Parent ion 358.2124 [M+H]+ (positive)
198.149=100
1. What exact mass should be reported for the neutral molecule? 357.2052
2. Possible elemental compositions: C20H27N3O3 (-0.3 ppm), C17H31ClF3NO (+1.4 ppm), C14H33Cl2N5O (-3.1 ppm), C17H28FN3O4 (-3.5 ppm), C13H24FN9O2 (+4.0 ppm); 20 CHNOPSFCl formulas within 5 ppm
3. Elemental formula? C20H27N3O3
4. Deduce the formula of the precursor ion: C20H28N3O3+
5. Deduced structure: Cc1ccccc1-c1noc(C(C)N2CCOCC3(CCOCC3)C2)n1
6. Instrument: Orbitrap ID-X
7. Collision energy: NCE 15
